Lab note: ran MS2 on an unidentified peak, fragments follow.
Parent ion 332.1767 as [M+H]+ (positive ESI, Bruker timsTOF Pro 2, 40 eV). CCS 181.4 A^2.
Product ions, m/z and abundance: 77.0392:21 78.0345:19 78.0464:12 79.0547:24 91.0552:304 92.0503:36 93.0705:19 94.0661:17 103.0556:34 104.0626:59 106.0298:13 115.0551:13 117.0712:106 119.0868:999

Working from [M+H]+: M = 332.1767 - 1.0073 = 331.1694 Da.
formula_candidates=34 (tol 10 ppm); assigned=C21H21N3O; error=+2.9 ppm; rdbe=13
Here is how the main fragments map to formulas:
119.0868 C9H11+, loss of C12H11N3O
117.0712 C9H9+, loss of C12H13N3O
104.0626 C8H8+, loss of C13H14N3O
103.0556 C8H7+, loss of C13H15N3O
92.0503 C6H6N+, loss of C15H16N2O
91.0552 C7H7+, loss of C14H15N3O; benzyl/tropylium
Which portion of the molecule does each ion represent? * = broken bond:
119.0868 *Cc1ccc(CC)cc1
117.0712 *Cc1ccc(CC)cc1
104.0626 *c1ccc(CC)cc1
103.0556 *c1ccc(CC)cc1
The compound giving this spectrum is N-[(4-ethylphenyl)methyl]-N-[(pyridin-3-yl)methyl]pyridine-2-carboxamide, C21H21N3O, SMILES n1ccccc1C(=O)N(Cc1ccc(CC)cc1)Cc1cccnc1.
